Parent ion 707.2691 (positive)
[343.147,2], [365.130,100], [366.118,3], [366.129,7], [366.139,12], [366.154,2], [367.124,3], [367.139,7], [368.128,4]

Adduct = [2M+Na]+
Formula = C19H22N2O2S
Fragments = 365.130 C19H22N2NaO2S+
Instrument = Bruker timsTOF Pro 2
Collision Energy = 20 eV
Ccs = 255.8
